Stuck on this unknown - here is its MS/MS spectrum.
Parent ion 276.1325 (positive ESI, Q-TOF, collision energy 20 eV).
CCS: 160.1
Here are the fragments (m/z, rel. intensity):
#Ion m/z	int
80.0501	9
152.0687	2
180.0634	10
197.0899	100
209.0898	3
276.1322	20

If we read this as [M+H]+, the neutral should be 276.1325 - 1.0073 = 275.1252 Da.
Taking C12H16F3N3O from the 16 candidates at 10 ppm (+2.5 ppm error, RDBE 5).
Annotated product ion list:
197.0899 C7H12F3N2O+, loss of C5H5N
180.0634 C7H9F3NO+, loss of C5H8N2
Fragment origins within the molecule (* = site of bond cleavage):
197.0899 *NC(=O)C1CN(C)CC1C(F)(F)F
180.0634 *C(=O)C1CN(C)CC1C(F)(F)F
Candidate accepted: CN1CC(C(=O)NCc2ccc[nH]2)C(C(F)(F)F)C1, C12H16F3N3O.
Stereochemistry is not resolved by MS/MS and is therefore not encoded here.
